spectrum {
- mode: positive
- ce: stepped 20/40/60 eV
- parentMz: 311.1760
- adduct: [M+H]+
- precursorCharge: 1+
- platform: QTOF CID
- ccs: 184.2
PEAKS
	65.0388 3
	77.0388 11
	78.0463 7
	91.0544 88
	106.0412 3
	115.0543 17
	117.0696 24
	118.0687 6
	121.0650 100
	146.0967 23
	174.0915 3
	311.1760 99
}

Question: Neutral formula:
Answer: C19H22N2O2
Question: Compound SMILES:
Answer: c1ccc(OC)cc1CNC(=O)CNC1(c2ccccc2)CC1
